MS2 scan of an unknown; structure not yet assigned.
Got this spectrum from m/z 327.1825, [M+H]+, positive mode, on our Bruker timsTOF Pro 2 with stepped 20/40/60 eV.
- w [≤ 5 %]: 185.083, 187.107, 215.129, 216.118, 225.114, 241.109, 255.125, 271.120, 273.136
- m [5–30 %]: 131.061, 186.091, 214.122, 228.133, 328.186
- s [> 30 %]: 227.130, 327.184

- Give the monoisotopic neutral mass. 326.1743
- What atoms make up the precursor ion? C18H23N4O2+
- Which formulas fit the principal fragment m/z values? 273.136 C14H17N4O2+, 227.130 C13H15N4+, 215.129 C12H15N4+, 186.091 C12H12NO+, 185.083 C10H9N4+
- Which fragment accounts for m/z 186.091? C12H12NO+
- Which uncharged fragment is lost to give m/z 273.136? C4H6
- Write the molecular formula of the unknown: C18H22N4O2
- Unsaturation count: 10
- Which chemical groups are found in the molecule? amide; benzene ring
- What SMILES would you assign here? O=C(COCC1CC1)Nc1ccc(-c2nnc3n2CCCC3)cc1
